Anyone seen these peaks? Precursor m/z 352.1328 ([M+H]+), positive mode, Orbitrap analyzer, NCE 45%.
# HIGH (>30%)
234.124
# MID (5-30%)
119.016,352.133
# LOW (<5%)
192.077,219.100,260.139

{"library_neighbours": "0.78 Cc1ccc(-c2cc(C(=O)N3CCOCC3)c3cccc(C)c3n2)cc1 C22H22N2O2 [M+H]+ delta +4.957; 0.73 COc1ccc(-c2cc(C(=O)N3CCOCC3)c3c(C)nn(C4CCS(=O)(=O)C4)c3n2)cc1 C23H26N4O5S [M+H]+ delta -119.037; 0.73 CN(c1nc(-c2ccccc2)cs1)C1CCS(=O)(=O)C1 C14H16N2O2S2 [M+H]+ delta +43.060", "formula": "C16H21N3O4S", "precursor_ion": "C16H22N3O4S+", "fragments": "260.139 C14H18N3O2+, 234.124 C12H16N3O2+, 119.016 C4H7O2S+", "groups": "ester; sulfone; methoxy; pyridine; pyrazole", "smiles": "COC(=O)c1cc(C(C)C)nc2c1c(C)nn2C1CCS(=O)(=O)C1"}
